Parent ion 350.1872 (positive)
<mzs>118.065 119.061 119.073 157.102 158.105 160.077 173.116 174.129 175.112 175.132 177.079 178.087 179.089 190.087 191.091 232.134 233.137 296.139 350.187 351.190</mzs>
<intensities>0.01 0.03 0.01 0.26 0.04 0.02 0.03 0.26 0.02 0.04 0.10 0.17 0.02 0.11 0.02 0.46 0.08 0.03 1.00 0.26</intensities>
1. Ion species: [M+H]+
2. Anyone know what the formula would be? C21H23N3O2
3. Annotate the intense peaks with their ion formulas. 232.134 C14H18NO2+; 190.087 C11H12NO2+; 178.087 C10H12NO2+; 177.079 C10H11NO2+; 174.129 C12H16N+
4. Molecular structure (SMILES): O=C(COCC1CC1)NCc1ccc(Cn2cnc3ccccc32)cc1
5. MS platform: Bruker timsTOF Pro 2
6. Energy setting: 20 eV
7. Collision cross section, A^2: 194.0
